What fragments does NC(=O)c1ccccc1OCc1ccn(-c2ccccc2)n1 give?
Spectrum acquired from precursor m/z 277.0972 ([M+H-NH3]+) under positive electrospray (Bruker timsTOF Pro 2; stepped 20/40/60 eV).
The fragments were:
277.0972:100[C17H13N2O2+] 157.0766:69[C10H9N2+] 133.0294:59[C8H5O2+] 105.0341:35[C7H5O+] 77.0389:29[C6H5+] 117.0577:15 130.0651:14 116.0499:8 103.0544:4
CCS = 159.9
